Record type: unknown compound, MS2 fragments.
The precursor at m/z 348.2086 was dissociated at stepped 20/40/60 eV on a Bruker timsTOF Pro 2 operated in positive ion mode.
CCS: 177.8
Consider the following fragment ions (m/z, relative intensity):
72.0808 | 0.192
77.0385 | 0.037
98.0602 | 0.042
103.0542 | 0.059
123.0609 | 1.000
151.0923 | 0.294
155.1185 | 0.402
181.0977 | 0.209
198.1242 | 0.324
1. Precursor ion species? [M+H]+
2. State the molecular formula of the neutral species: C19H26FN3O2
3. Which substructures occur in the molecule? lactam, urea, benzene ring, aryl fluoride
4. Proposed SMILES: C1CC1N1CC(CNC(=O)NC(CC)c2ccc(C)c(F)c2)CC1=O
